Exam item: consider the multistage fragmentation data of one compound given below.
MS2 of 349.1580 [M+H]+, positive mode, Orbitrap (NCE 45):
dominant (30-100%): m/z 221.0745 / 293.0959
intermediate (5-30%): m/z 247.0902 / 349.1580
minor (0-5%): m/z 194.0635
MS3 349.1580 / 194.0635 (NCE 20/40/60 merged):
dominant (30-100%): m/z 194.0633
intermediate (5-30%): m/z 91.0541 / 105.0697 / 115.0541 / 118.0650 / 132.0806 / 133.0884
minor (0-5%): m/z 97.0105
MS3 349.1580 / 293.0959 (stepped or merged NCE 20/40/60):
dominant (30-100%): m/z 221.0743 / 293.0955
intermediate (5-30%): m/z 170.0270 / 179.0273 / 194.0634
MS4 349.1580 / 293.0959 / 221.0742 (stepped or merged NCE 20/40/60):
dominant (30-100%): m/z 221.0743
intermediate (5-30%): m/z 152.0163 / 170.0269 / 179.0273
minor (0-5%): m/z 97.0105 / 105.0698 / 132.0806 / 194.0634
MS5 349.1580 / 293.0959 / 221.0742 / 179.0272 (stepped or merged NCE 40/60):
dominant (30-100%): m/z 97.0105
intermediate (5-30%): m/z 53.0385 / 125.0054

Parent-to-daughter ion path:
C18H25N2O3S+, minus C4H8 gives C14H17N2O3S+, minus C3H4O2 gives C11H13N2OS+, minus C3H6 gives C8H7N2OS+
{"formula": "C18H24N2O3S", "smiles": "CCCCOC(=O)C(C)n1cnc2sc3c(c2c1=O)CCC(C)C3"}
